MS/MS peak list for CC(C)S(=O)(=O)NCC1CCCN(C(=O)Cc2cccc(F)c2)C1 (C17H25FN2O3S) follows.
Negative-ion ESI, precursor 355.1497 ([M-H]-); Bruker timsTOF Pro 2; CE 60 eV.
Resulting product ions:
abundant (> 30 %) | 177.0708 159.0600 135.0253 91.9812 64.9707 63.9631
less abundant (5–30 %) | 219.1157 109.0450 78.9750 64.9741
low abundance (≤ 5 %) | 219.1264 178.0693 176.0627 122.0276 95.0313
